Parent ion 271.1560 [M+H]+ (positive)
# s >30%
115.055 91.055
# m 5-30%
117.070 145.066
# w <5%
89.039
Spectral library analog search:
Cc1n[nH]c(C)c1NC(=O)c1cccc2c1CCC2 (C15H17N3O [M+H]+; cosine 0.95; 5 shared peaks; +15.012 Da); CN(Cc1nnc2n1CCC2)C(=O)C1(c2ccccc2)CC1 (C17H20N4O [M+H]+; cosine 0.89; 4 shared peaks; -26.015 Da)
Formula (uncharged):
C15H18N4O
Precursor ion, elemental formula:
C15H19N4O+
Which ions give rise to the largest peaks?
145.066 C10H9O+; 117.070 C9H9+; 115.055 C9H7+; 91.055 C7H7+
Which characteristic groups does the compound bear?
amide, benzene ring
Structure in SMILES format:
Cc1nncn1CCNC(=O)c1cccc(C2CC2)c1
Instrument:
Bruker timsTOF Pro 2
Collision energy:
60 eV
Collision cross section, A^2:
169.8
